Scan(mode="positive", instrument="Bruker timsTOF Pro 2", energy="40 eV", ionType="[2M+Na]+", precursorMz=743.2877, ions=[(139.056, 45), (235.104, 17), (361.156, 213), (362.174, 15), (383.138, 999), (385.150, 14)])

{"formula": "C19H21FN2O4", "precursor_ion": "C38H42F2N4NaO8+", "smiles": "CCOC(=O)Nc1cccc(C(=O)N(C)Cc2ccc(OC)c(F)c2)c1"}
